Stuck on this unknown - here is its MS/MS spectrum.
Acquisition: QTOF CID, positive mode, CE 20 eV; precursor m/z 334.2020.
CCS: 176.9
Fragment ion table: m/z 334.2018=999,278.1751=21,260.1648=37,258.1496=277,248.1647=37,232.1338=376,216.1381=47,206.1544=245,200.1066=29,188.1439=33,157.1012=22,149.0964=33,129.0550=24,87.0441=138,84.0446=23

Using [M+H]+, the arithmetic 334.2020 - 1.0073 gives 333.1947 Da for M.
Only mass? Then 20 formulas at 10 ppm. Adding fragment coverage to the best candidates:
C19H27NO4 +2.1 ppm, 100%
C9H25F2N7O4 +3.3 ppm, 79%
C13H28N5O3P +5.2 ppm, 96%
C12H24FN7O3 +6.8 ppm, 98%
Final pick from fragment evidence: C19H27NO4, at +2.1 ppm, RDBE 7.
Diagnostic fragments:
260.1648 C16H22NO2+, loss of C3H6O2
258.1496 C16H20NO2+, loss of C3H8O2
248.1647 C15H22NO2+, loss of C4H6O2
232.1338 C14H18NO2+, loss of C5H10O2
216.1381 C14H18NO+, loss of C5H10O3
206.1544 C13H20NO+, loss of C6H8O3
188.1439 C13H18N+, loss of C6H10O4
149.0964 C10H13O+, loss of C9H15NO3
87.0441 C4H7O2+, loss of C15H21NO2
Assign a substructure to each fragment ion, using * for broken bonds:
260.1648 *C(*)CC(=O)N1CC(c2cc(C)ccc2C)OCC1C
258.1496 *C(*)CC(=O)N1CC(c2cc(C)ccc2C)OCC1C
248.1647 *CC(=O)N1CC(c2cc(C)ccc2C)OCC1C
232.1338 *C(=O)N1CC(c2cc(C)ccc2C)OCC1C
Matched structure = 1-[2-(2,5-dimethylphenyl)-5-methylmorpholin-4-yl]-2-(1,3-dioxan-2-yl)ethan-1-one, C19H27NO4, C1CCOC(CC(=O)N2CC(c3cc(C)ccc3C)OCC2C)O1
Isomers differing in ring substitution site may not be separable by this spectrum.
